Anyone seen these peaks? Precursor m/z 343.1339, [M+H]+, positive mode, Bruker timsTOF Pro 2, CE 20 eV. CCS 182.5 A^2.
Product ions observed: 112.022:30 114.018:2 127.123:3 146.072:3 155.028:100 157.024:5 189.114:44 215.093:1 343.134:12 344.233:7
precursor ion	C16H19N6OS+
formula	C16H18N6OS
smiles	Cc1nc(CNC(=O)N2CCN(c3cc(C#N)ccn3)CC2)cs1
